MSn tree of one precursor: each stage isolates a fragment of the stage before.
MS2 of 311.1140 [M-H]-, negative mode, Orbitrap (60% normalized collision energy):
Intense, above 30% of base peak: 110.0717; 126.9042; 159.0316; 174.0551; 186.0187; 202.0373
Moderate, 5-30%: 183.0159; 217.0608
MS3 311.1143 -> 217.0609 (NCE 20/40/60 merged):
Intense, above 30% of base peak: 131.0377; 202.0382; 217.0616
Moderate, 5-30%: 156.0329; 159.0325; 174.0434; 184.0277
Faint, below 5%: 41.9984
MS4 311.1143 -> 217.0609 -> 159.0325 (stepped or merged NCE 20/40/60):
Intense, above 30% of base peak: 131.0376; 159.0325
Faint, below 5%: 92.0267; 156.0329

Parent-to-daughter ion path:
C16H15N4O3- -(C5H6N2)-> C11H9N2O3- -(C2H4NO)-> C9H5NO2-
- Neutral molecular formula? C16H16N4O3
- Tentative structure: [nH]1cncc1CCNC(=O)c1c[nH]c2cc(OC)ccc2c1=O
